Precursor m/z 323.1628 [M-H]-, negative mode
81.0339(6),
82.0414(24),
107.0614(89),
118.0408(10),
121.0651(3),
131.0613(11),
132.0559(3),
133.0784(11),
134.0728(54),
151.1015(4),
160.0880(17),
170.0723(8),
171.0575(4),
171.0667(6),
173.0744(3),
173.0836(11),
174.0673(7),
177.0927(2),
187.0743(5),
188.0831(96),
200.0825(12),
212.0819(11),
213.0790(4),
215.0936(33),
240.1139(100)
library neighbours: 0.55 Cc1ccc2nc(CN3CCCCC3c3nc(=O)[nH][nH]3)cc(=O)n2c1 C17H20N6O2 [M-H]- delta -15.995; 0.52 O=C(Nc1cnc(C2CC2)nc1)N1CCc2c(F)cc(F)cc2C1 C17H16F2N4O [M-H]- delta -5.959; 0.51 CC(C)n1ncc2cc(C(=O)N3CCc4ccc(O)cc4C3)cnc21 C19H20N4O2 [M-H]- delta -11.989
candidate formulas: C17H20N6O (+0.7 ppm), C16H33ClS2 (-3.5 ppm), C11H22F2N6O3 (-6.4 ppm); 33 CHNOPSFCl formulas within 10 ppm
formula: C17H20N6O
groups: tertiary amine; pyridine; piperidine; pyrimidine
smiles: Cc1ccc2nc(CN3CCCCC3c3nnc[nH]3)cc(=O)n2c1
name: 7-methyl-2-{[2-(4H-1,2,4-triazol-3-yl)piperidin-1-yl]methyl}-4H-pyrido[1,2-a]pyrimidin-4-one
instrument: Bruker timsTOF Pro 2
collision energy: 40 eV
ccs: 188.9
